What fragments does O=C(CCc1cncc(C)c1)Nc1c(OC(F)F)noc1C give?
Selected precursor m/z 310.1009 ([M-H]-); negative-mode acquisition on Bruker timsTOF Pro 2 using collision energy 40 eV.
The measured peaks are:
big peaks (>30%): [188.071]
mid-size peaks (5-30%): [120.082 [C8H10N-] 126.073]
Ion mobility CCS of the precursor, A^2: 176.7
